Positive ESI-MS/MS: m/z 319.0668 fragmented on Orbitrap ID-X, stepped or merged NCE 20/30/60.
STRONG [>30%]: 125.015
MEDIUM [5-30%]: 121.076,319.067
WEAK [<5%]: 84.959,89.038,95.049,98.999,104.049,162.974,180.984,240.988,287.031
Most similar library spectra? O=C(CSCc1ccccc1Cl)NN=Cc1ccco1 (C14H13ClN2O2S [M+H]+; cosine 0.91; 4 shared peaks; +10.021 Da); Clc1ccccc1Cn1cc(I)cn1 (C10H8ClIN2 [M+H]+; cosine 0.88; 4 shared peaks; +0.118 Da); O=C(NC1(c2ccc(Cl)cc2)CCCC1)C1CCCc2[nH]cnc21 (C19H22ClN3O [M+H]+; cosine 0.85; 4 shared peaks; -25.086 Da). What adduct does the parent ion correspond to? [M+H]+. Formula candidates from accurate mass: C16H15ClN2OS (+0.5 ppm), C13H10N4O6 (-1.6 ppm), C9H6F4N8O (-1.7 ppm), C12H13F2N2O4P (+4.5 ppm); 36 CHNOPSFCl formulas within 5 ppm. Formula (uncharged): C16H15ClN2OS. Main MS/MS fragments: 125.015 C7H6Cl+, 121.076 C7H9N2+. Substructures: amide, thioether, benzene ring, aryl chloride. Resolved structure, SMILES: O=C(CSCc1ccc(Cl)cc1)NN=Cc1ccccc1.
